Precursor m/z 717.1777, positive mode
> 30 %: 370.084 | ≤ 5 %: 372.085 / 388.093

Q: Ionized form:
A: [2M+Na]+
Q: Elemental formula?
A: C16H17N3O4S
Q: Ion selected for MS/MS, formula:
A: C32H34N6NaO8S2+
Q: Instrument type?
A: Bruker timsTOF Pro 2
Q: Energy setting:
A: 20 eV
Q: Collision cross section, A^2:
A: 249.7
